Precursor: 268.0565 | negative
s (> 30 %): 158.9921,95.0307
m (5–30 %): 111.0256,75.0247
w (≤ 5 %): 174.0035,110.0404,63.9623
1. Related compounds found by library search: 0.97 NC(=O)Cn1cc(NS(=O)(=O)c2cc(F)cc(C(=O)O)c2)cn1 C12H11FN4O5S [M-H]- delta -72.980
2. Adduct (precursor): [M-H]-
3. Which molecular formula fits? C11H12FN3O2S
4. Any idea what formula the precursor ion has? C11H11FN3O2S-
5. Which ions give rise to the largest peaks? 158.9921 C6H4FO2S-; 95.0307 C6H4F-
6. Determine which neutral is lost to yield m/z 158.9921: C5H7N3
7. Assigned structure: Cc1n[nH]c(C)c1NS(=O)(=O)c1cccc(F)c1
8. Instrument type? Bruker timsTOF Pro 2
9. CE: 40 eV
10. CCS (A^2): 153.9
